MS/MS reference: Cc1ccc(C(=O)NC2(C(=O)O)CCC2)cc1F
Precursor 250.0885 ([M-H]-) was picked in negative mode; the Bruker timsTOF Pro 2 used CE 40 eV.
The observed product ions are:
Moderate (5-30%): m/z 89.0398 [C7H5-] 151.0566 163.0440 [C9H6FNO-] 178.0676 [C10H9FNO-]
Intense (30-100%): m/z 109.0459 [C7H6F-]
CCS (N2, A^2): 161.3
